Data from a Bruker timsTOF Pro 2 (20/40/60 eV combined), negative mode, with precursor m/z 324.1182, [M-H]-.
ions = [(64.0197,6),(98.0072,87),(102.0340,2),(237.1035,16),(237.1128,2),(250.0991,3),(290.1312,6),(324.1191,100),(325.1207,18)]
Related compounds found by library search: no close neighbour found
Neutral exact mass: 325.1249
State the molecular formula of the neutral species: C18H19N3OS
Major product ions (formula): 98.0072 C4H4NS-
Equivalents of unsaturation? 11
Give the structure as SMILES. Cc1cnc(C(NC(=O)CCc2ccc(C#N)cc2)C2CC2)s1
